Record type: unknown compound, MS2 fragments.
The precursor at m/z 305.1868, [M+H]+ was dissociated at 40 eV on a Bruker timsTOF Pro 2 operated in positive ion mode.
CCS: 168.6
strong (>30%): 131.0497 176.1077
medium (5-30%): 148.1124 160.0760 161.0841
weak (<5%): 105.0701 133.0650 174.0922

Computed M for [M+H]+: 305.1868 - 1.0073 = 304.1795
Mass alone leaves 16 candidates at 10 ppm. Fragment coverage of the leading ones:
C17H24N2O3 +2.7 ppm, 100%
C11H25N6O2P +6.1 ppm, 13%
C10H21FN8O2 +7.8 ppm, 73%
C12H22F2N6O -9.2 ppm, 13%
Most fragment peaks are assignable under C17H24N2O3, so it is kept (+2.7 ppm, RDBE 7).
Interpretation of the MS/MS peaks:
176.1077 C11H14NO+, loss of C6H11NO2
161.0841 C10H11NO+, loss of C7H14NO2
160.0760 C10H10NO+, loss of C7H15NO2
148.1124 C10H14N+, loss of C7H11NO3
131.0497 C9H7O+, loss of C8H18N2O2
Top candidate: 1-[3-(dimethylamino)-3,4-dihydro-2H-1-benzopyran-3-carbonyl]piperidin-3-ol, C17H24N2O3, SMILES CN(C)C1(C(=O)N2CCCC(O)C2)COc2ccccc2C1
